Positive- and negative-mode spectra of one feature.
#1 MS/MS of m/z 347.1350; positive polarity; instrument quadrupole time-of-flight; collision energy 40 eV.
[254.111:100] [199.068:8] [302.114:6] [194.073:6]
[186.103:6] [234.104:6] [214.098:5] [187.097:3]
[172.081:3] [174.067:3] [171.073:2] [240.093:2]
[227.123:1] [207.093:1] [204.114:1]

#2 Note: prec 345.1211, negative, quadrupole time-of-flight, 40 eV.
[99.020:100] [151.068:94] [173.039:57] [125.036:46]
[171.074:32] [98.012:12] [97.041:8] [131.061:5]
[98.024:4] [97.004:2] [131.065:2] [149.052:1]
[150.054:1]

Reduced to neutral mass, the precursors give 346.1277 from 347.1350 as [M+H]+; 346.1284 from 345.1211 as [M-H]-.
FORMULA: C14H20F2N4O2S
FRAGMENTS: from the [M-H]- precursor, 173.039 C6H9N2O2S-, 171.074 C8H9F2N2-, 151.068 C8H8FN2-, 125.036 C5H5N2O2-, 99.020 C3H3N2O2-
SMILES: C1CCCn2c1nc(C(F)F)c2C(=O)NC(CCSC)C(N)=O
